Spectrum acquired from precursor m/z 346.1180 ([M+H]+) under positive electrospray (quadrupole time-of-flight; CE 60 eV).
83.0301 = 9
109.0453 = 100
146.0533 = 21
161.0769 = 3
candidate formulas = C15H15F4N3O2 (+2.0 ppm), C13H26ClFNO2PS (+3.7 ppm), C10H22ClFN5O3P (-7.4 ppm), C12H26Cl2N3O2P (-9.4 ppm); 79 CHNOPSFCl formulas within 10 ppm
formula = C15H15F4N3O2
precursor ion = C15H16F4N3O2+
fragments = 109.0453 C7H6F+
smiles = CC(CC(=O)NCc1nc(C(F)(F)F)no1)Cc1cccc(F)c1
